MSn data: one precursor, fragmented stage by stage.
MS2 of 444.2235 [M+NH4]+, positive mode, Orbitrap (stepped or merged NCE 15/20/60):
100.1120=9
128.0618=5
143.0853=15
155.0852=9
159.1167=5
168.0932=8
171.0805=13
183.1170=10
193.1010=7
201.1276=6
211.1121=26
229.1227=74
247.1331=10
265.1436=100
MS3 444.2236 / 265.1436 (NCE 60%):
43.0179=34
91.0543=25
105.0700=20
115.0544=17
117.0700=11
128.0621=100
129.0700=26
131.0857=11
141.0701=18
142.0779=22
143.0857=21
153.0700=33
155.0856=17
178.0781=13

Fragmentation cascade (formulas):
C21H34NO9+, minus C6H13NO5 gives C15H21O4+
Question: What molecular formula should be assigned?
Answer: C21H30O9
Question: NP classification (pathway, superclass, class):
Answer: Terpenoids > Sesquiterpenoids
Question: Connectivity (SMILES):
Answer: OC1(C)CCC2C(=C)C(=O)OC2C2C(=C)C(OC3OC(CO)C(O)C(O)C3O)CC21
